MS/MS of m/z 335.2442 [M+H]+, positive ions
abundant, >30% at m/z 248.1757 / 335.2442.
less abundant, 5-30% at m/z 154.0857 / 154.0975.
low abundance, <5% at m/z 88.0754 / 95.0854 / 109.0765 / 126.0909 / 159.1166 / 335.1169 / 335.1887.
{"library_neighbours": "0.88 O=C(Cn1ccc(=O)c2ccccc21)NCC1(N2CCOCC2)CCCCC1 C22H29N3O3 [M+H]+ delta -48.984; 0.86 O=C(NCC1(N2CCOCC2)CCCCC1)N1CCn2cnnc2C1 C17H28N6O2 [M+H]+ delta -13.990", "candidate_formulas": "C18H30N4O2 (+0.1 ppm), C15H31FN4O3 (-3.3 ppm), C11H27FN10O (+4.8 ppm); 8 CHNOPSFCl formulas within 5 ppm", "formula": "C18H30N4O2", "fragments": "248.1757 C14H22N3O+; 154.0975 C7H12N3O+; 154.0857 C8H12NO2+; 126.0909 C7H12NO+", "neutral_losses": "C4H9NO (morpholine) to 248.1757", "smiles": "Cc1cc(C)n(CC(=O)NCC2(N3CCOCC3)CCCCC2)n1", "instrument": "Orbitrap ID-X", "collision_energy": "NCE 20"}
